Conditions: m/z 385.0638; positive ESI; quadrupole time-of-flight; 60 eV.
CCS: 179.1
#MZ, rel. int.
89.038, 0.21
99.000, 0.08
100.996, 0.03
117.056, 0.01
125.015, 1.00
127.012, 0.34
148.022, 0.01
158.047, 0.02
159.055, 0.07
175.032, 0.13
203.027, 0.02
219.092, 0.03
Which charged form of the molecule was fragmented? [M+H]+. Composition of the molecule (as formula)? C17H13ClN6OS. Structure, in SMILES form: O=C(CSc1nc2ccccc2c2nnnn12)NCc1ccccc1Cl.
